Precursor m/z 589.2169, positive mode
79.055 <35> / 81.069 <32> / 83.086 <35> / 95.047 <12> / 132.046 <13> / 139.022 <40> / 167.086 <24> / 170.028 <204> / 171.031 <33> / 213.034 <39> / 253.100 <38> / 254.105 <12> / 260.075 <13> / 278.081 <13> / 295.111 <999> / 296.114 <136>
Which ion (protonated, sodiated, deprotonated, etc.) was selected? [2M+H]+. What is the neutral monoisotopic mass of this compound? 294.1038. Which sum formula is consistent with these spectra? C14H18N2O3S. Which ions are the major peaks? 295.111 C14H19N2O3S+, 253.100 C12H17N2O2S+, 170.028 C7H8NO2S+, 139.022 C7H7OS+, 83.086 C6H11+, 81.069 C6H9+, 79.055 C6H7+. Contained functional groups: amide, sulfonamide, benzene ring. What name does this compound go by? 2-(cyclopent-2-en-1-yl)-N-[(3-sulfamoylphenyl)methyl]acetamide. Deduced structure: NS(=O)(=O)c1cccc(CNC(=O)CC2C=CCC2)c1. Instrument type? Bruker timsTOF Pro 2. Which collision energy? stepped 20/40/60 eV. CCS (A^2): 228.4.
